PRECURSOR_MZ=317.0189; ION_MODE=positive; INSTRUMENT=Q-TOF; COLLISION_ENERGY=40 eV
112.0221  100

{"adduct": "[M+H]+", "neutral_mass": "316.0107", "formula": "C12H13ClN2O2S2", "fragments": "112.0221 C5H6NS+", "groups": "sulfonamide; benzene ring; thiazole; aryl chloride", "smiles": "Cc1ccc(Cl)c(S(=O)(=O)NC(C)c2nccs2)c1"}
